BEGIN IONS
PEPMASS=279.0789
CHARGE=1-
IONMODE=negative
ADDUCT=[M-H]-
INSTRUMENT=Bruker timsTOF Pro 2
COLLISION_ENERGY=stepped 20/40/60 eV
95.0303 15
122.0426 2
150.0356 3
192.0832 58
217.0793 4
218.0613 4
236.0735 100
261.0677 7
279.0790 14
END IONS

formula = C13H13FN2O4
smiles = NC(=O)C(NC(=O)C1CC1C(=O)O)c1ccc(F)cc1
